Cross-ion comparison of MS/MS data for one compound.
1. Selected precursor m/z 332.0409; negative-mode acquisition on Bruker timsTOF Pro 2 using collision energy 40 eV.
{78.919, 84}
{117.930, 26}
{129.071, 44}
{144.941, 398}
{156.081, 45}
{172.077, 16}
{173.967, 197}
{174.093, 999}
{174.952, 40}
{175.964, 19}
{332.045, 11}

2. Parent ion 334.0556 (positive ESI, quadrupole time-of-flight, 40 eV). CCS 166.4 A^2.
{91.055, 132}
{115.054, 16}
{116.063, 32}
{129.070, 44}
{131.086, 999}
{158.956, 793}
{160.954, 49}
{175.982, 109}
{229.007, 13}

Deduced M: 333.0482 from 332.0409 as [M-H]-; 333.0483 from 334.0556 as [M+H]+.
Empirical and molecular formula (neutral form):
C15H16BrN3O
Label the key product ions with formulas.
from the [M+H]+ precursor, 175.982 C4H7BrN3+; 158.956 C4H4BrN2+; 131.086 C10H11+; 129.070 C10H9+; 91.055 C7H7+
SMILES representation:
O=C(NCc1[nH]ncc1Br)C1CCc2ccccc2C1
